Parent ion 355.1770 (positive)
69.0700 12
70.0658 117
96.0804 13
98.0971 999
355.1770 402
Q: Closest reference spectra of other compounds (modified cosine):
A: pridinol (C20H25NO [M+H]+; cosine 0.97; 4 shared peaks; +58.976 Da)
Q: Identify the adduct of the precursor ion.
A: [M+H]+
Q: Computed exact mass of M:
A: 354.1692
Q: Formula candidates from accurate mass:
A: C12H28ClN6O2P (-0.7 ppm), C13H28Cl2N6O (-1.2 ppm), C19H22N4O3 (+1.5 ppm), C11H23F5N4O3 (+2.0 ppm), C14H28F2N4S2 (-7.4 ppm); 54 CHNOPSFCl formulas within 10 ppm
Q: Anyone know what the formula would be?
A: C19H22N4O3
Q: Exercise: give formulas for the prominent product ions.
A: 98.0971 C6H12N+, 70.0658 C4H8N+
Q: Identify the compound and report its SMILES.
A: CN1CCC(Nc2ccccc2NC(=O)c2ccc(C(=O)O)nc2)CC1
Q: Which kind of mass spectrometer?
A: Bruker timsTOF Pro 2
Q: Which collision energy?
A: 20/40/60 eV combined
Q: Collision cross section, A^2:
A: 187.8
